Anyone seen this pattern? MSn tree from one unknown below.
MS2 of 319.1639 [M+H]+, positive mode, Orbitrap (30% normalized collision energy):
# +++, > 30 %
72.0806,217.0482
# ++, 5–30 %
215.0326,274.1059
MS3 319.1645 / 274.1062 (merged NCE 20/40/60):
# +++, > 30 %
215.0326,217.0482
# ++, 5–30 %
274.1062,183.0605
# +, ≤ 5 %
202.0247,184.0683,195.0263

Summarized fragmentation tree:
C18H24FN2S+, minus C2H7N gives C16H17FNS+
Which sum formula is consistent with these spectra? C18H23FN2S
Suggested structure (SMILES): S(c1ccccc1F)c1ccccc1CN(C)CCN(C)C
